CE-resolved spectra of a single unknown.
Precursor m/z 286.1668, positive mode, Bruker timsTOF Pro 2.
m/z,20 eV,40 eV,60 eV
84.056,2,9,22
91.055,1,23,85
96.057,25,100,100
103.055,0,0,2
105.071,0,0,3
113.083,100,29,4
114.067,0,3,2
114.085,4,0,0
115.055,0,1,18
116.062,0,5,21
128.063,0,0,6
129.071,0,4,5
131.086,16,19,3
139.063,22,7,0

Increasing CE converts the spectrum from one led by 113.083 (C4H9N4+) to one led by 96.057 (C4H6N3+).
adduct: [M+H]+
formula: C15H19N5O
smiles: C(=O)(NCc1nc(C)n[nH]1)NCC1CC1c1ccccc1
